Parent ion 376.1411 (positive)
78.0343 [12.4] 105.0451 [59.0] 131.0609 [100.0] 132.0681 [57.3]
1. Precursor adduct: [M+H]+
2. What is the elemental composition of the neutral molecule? C20H17N5O3
3. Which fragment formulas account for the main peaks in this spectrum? 132.0681 C8H8N2+, 131.0609 C8H7N2+
4. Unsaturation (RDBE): 15
5. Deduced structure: COc1ccc(NC(=O)c2cnccn2)cc1OCc1cn2ccccc2n1
6. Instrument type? Bruker timsTOF Pro 2
7. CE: 60 eV
8. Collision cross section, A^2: 187.4
